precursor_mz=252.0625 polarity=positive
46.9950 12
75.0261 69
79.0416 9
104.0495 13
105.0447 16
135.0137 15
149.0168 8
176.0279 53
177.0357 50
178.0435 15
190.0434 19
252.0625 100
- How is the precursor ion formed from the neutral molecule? [M+H]+
- Monoisotopic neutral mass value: 251.0551
- Proposed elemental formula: C11H13N3S2
- Top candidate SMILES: CSCCNc1nc(-c2cccnc2)cs1
- Instrument: Orbitrap ID-X, MSn scans merged into one pseudo-MS2
- Energy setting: NCE 20/40/45/60 merged
